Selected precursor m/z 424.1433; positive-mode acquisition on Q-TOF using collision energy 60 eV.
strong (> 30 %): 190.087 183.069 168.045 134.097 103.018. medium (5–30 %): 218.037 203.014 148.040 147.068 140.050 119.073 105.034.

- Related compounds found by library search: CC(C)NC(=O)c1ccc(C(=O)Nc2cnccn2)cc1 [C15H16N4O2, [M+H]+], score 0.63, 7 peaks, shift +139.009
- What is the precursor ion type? [M+H]+
- Which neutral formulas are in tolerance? C23H22ClN3O3 (+2.5 ppm), C15H27Cl2N7OS (-3.5 ppm), C14H29ClF2N3O3PS (+8.6 ppm); 190 CHNOPSFCl formulas within 10 ppm
- State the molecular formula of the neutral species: C23H22ClN3O3
- What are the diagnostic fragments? 105.034 = benzoyl
- Unsaturation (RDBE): 14
- Output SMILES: C(=O)(Nc1ccc(-c2ccc(OC)c(Cl)c2)cn1)c1ccc(C(=O)NC(C)C)cc1
